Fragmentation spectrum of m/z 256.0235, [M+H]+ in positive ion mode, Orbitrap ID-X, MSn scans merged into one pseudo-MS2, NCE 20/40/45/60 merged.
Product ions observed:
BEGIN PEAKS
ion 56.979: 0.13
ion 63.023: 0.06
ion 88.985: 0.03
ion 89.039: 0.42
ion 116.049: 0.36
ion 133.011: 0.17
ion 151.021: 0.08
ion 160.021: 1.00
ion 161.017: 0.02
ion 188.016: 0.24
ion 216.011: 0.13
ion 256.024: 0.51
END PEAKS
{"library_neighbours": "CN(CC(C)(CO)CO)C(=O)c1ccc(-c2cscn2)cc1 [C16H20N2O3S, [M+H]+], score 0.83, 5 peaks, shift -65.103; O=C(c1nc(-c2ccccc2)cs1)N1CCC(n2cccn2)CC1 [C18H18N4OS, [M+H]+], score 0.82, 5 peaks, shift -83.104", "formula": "C11H7F2NO2S", "fragments": "216.011 C11H6NO2S+, 188.016 C10H6NOS+, 160.021 C9H6NS+", "smiles": "FC(F)c1nc(-c2ccccc2)sc1C(=O)O", "name": "4-(difluoromethyl)-2-phenyl-1,3-thiazole-5-carboxylic acid"}
